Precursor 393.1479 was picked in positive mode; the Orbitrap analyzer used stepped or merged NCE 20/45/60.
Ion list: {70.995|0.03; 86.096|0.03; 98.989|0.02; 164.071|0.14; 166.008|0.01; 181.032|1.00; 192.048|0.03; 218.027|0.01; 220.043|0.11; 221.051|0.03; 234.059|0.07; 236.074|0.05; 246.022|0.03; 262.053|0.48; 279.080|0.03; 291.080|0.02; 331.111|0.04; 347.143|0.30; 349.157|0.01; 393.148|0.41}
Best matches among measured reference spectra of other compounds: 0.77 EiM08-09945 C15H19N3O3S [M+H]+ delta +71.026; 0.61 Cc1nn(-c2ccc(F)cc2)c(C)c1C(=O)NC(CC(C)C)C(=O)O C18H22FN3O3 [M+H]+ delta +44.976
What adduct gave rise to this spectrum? [M+H]+
Which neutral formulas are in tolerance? C19H24N2O5S (+0.1 ppm), C14H23Cl2FN8 (-0.1 ppm), C19H30ClFOS2 (-1.1 ppm), C12H19ClF2N10O (+1.6 ppm), C16H28ClF3O3S (+1.6 ppm); 75 CHNOPSFCl formulas within 5 ppm
Elemental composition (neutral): C19H24N2O5S
Which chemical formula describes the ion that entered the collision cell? C19H25N2O5S+
Can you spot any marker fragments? 86.096 = leucine/isoleucine immonium
What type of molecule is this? Carboxylic acids and derivatives / Amino acids, peptides, and analogues
Best-matching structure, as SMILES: COc1ccc(-c2nc(C)c(C(=O)NC(CC(C)C)C(=O)O)s2)cc1OC
Identified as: EiM08-12818
